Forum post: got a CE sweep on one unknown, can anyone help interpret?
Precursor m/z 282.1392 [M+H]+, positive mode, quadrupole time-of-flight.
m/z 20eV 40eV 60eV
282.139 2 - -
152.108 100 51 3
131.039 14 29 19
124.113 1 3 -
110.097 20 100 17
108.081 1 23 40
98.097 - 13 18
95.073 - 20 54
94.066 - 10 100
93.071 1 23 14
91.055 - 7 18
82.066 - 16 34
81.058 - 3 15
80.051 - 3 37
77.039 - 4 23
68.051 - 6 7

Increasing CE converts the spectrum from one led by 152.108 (C9H14NO+) to one led by 94.066 (C6H8N+).
Fragments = 152.108 C9H14NO+, 131.039 C3H7N4S+, 110.097 C7H12N+, 108.081 C7H10N+, 98.097 C6H12N+, 95.073 C6H9N+, 94.066 C6H8N+, 82.066 C5H8N+
Formula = C12H19N5OS
Smiles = CC(Sc1nnc(N)n1C)c1ncc(C(C)(C)C)o1
